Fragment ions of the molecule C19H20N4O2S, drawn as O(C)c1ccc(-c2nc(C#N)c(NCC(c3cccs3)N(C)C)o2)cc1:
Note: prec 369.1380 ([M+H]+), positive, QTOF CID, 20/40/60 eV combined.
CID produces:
- ABUNDANT, >30%: 109.011 [C6H5S+] 136.022 [C7H6NS+] 163.033 191.028
- LESS ABUNDANT, 5-30%: 119.050 148.022 171.056 [C10H7N2O+] 324.081 [C17H14N3O2S+]
